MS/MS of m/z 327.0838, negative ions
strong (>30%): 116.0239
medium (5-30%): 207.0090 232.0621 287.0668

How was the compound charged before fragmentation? [M-H]-. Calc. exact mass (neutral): 328.0902. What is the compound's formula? C14H15ClF2N4O. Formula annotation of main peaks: 207.0090 C8H4ClN4O-, 116.0239 C6H2N3-. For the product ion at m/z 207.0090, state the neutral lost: C6H10F2. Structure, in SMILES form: O=C(NCc1nnc2c(Cl)cccn12)C1(C(F)F)CCCC1. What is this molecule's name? N-({8-chloro-[1,2,4]triazolo[4,3-a]pyridin-3-yl}methyl)-1-(difluoromethyl)cyclopentane-1-carboxamide. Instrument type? Bruker timsTOF Pro 2. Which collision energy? 40 eV. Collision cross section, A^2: 179.2.
